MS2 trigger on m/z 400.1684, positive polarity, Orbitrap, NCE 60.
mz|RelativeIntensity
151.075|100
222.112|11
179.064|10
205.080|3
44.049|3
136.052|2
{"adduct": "[M+H]+", "neutral_mass": "399.1617", "formula": "C21H25N3O3S", "smiles": "c1(C)c(-c2ccsc2)c(C)nn1CCNC(=O)Cc1ccc(OC)c(OC)c1"}
